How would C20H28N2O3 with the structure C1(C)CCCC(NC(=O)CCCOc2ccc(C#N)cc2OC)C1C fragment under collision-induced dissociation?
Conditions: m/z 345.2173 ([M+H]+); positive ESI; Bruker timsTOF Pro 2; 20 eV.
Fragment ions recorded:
86.0613 (33, C4H8NO+), 111.1176 (3, C8H15+), 128.1443 (6, C8H18N+), 196.1701 (100, C12H22NO+), 218.0823 (12, C12H12NO3+), 235.1088 (4, C12H15N2O3+), 345.2178 (66, C20H29N2O3+)
Ion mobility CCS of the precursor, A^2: 194.2
